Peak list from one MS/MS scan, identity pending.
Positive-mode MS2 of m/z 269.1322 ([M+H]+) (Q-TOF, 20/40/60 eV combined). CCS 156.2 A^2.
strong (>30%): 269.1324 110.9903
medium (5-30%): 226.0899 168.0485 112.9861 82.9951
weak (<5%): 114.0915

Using [M+H]+, the arithmetic 269.1322 - 1.0073 gives 268.1249 Da for M.
Searched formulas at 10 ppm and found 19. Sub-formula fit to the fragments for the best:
C11H14F2N6 +0.5 ppm, 5%
C13H20N2O2S +1.4 ppm, 96%
C8H21ClN6S +4.6 ppm, 90%
C10H18F2N2O4 +5.4 ppm, 7%
C9H20N2O7 -7.9 ppm, 2%
Record: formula C13H20N2O2S; mass accuracy +1.4 ppm; RDBE 5; chosen by fragment support.
Main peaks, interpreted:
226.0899 C11H16NO2S+, loss of C2H5N
168.0485 C8H10NOS+, loss of C5H11NO
110.9903 C5H3OS+, loss of C8H18N2O
82.9951 C4H3S+, loss of C9H18N2O2
Pieces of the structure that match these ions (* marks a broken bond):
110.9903 *C(=O)c1cccs1
82.9951 *c1cccs1
Hit: 3-[4-(thiophene-2-carbonyl)-1,4-diazepan-1-yl]propan-1-ol, C13H20N2O2S, O=C(c1cccs1)N1CCCN(CCCO)CC1
